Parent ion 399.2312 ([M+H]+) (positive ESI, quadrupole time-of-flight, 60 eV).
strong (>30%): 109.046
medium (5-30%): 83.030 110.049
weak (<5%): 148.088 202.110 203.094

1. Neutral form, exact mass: 398.2230
2. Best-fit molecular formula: C21H27FN6O
3. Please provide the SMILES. Cc1nn(C)c(C)c1-c1cc(C(=O)N(CCN(C)C)Cc2ccc(F)cc2)[nH]n1
